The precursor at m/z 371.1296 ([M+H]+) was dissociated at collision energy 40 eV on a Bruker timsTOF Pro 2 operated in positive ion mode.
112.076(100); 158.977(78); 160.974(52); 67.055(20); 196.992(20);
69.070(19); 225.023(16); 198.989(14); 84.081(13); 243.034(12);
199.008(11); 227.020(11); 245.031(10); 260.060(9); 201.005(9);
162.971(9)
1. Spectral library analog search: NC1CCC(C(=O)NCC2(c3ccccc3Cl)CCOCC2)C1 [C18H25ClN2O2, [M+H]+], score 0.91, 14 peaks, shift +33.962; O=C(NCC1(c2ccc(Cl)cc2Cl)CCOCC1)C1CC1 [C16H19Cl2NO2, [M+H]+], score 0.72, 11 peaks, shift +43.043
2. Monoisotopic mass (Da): 370.1215
3. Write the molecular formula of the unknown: C18H24Cl2N2O2
4. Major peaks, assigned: 196.992 C10H7Cl2+, 158.977 C7H5Cl2+, 112.076 C6H10NO+, 69.070 C5H9+, 67.055 C5H7+
5. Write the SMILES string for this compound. NC1CCC(C(=O)NCC2(c3ccc(Cl)cc3Cl)CCOCC2)C1
